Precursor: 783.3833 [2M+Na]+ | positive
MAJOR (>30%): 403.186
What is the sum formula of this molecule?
C20H24N6O2
Instrument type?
Bruker timsTOF Pro 2
Energy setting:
20 eV
Collision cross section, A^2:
275.6
